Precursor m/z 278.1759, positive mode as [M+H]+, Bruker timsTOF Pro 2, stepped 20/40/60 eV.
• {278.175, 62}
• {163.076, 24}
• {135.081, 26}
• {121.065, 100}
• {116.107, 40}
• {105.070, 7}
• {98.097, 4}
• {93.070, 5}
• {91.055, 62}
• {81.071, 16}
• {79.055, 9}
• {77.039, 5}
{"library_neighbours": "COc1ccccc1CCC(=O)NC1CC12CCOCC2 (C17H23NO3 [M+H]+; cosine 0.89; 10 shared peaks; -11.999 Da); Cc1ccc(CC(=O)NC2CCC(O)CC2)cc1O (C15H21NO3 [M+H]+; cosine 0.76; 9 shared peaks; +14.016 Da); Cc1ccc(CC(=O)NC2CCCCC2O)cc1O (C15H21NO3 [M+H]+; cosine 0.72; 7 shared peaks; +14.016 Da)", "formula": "C16H23NO3", "precursor_ion": "C16H24NO3+", "fragments": "163.076 C10H11O2+, 135.081 C9H11O+, 121.065 C8H9O+, 116.107 C6H14NO+, 91.055 C7H7+", "rdbe": "6", "smiles": "C1CC(NC(=O)CCc2ccccc2OC)CCC1O"}
